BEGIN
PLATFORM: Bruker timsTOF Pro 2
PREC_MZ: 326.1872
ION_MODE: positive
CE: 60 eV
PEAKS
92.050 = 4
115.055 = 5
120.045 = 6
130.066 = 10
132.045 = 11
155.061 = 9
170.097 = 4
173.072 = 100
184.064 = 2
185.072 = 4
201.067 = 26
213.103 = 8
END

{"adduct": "[M+H]+", "fragments": "213.103 C13H13N2O+, 201.067 C11H9N2O2+, 185.072 C11H9N2O+, 173.072 C10H9N2O+, 155.061 C10H7N2+", "formula": "C19H23N3O2", "groups": "amide; benzene ring; pyrimidine", "smiles": "CC1(C)CCN1C(=O)CCc1nc2ccccc2c(=O)n1C1CC1", "name": "3-cyclopropyl-2-[3-(2,2-dimethylazetidin-1-yl)-3-oxopropyl]-3,4-dihydroquinazolin-4-one"}
